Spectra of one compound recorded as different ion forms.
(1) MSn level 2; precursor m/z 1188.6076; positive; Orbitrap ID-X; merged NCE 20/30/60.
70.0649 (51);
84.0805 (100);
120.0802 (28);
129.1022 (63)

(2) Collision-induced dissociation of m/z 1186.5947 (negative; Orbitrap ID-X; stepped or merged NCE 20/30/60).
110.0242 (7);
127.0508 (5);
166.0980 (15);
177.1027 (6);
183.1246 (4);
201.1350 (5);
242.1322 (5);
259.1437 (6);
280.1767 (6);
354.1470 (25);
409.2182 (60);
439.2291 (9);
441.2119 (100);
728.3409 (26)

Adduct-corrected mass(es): 1187.6003 from 1188.6076 as [M+H]+, 1187.6020 from 1186.5947 as [M-H]-.
What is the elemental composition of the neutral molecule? C54H85N13O15S. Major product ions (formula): from the [M+H]+ precursor, 129.1022 C6H13N2O+; 120.0802 C8H10N+; 70.0649 C4H8N+. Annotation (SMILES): CCC(C)C(NC(=O)C(Cc1ccccc1)NC(=O)C(C)NC(=O)C(CC(=O)O)NC(=O)C(CCCCN)NC(=O)C(CO)NC(=O)C1CCCN1C(=O)C1CCC(=O)N1)C(=O)NCC(=O)NC(CC(C)C)C(=O)NC(CCSC)C(N)=O. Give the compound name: Eledoisin.
